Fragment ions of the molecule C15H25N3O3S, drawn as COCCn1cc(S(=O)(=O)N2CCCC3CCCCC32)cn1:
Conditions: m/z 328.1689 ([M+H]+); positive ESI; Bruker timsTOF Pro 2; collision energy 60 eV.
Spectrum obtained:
67.0544 0.17 = C5H7+; 77.0386 0.17 = C6H5+; 79.0543 0.57 = C6H7+; 81.0699 1.00 = C6H9+; 96.0808 0.57 = C6H10N+; 130.9911 0.33 = C3H3N2O2S+; 138.1280 0.12 = C9H16N+; 189.0335 0.17
CCS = 172.3
